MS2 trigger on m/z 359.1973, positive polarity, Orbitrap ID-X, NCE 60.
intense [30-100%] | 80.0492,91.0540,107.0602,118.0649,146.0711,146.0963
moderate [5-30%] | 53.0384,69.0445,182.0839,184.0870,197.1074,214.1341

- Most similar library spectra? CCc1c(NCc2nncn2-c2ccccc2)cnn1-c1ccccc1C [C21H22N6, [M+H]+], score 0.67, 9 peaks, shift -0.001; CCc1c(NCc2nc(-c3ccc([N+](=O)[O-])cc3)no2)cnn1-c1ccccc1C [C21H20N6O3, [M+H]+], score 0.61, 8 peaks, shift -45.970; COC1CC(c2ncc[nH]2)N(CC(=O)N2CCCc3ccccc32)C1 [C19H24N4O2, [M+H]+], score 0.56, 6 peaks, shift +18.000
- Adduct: [M+H]+
- Neutral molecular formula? C21H22N6
- Structure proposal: CCc1c(NCc2ncnn2-c2ccccc2)cnn1-c1ccccc1C
- Name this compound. 5-ethyl-1-(2-methylphenyl)-N-[(1-phenyl-1H-1,2,4-triazol-5-yl)methyl]-1H-pyrazol-4-amine
